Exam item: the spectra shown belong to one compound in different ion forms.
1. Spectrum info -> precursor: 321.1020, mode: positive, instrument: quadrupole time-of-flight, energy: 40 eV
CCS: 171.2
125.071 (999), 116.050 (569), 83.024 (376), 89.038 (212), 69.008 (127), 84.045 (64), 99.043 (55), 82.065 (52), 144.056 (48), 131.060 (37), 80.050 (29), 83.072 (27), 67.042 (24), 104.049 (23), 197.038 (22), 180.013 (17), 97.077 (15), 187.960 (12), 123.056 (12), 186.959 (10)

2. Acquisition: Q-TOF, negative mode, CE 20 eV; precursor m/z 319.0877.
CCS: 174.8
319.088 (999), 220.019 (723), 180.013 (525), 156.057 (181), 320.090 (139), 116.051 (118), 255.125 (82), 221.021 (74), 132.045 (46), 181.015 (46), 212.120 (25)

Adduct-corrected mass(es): 320.0947 from 321.1020 as [M+H]+, 320.0950 from 319.0877 as [M-H]-.
Question: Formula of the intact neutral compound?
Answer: C14H16N4O3S
Question: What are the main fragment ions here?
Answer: from the [M-H]- precursor, 220.019 C9H6N3O2S-; 180.013 C8H6NO2S-; 116.051 C8H6N-
Question: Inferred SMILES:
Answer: Cc1cccc(S(=O)(=O)Nc2nnc(CC(C)C)o2)c1C#N
Question: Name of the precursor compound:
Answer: 2-cyano-3-methyl-N-[5-(2-methylpropyl)-1,3,4-oxadiazol-2-yl]benzene-1-sulfonamide
